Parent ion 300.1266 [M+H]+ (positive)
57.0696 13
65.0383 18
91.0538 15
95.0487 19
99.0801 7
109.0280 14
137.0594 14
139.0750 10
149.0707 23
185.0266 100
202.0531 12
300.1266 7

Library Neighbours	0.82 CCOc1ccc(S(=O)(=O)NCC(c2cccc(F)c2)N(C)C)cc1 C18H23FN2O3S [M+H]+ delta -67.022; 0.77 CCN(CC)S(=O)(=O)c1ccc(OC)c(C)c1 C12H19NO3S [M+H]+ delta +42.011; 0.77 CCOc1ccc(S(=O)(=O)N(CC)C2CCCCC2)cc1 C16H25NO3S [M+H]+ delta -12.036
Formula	C14H21NO4S
Fragments	202.0531 C8H12NO3S+; 185.0266 C8H9O3S+; 99.0801 C6H11O+; 95.0487 C6H7O+; 91.0538 C7H7+; 65.0383 C5H5+; 57.0696 C4H9+
Smiles	C(=O)(CC(C)(C)C)NS(=O)(=O)c1ccc(OCC)cc1
Instrument	Orbitrap ID-X
Collision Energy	merged NCE 20/30/60
